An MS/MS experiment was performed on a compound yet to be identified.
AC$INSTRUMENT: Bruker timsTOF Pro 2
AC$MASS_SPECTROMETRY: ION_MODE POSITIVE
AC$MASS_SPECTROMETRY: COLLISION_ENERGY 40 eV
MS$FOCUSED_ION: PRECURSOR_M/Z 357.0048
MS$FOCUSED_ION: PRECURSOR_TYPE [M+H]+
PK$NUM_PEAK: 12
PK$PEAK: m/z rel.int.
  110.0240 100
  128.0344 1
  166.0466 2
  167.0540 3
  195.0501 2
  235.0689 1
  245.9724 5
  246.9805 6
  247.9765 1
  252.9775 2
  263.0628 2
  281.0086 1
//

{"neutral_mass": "355.9972", "precursor_ion": "C14H12BrF2N2O2+", "formula": "C14H11BrF2N2O2", "rdbe": "9", "name": "5-bromo-6,8-difluoro-1-(5-methyl-1,2-oxazole-3-carbonyl)-1,2,3,4-tetrahydroquinoline", "smiles": "Cc1cc(C(=O)N2CCCc3c(Br)c(F)cc(F)c32)no1"}
